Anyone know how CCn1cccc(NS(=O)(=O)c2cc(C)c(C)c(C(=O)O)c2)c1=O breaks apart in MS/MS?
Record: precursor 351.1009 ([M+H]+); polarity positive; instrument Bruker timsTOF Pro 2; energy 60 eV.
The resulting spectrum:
```text
	81.045:7
	82.052:29
	110.048:100
	123.056:7
	138.079:17
```
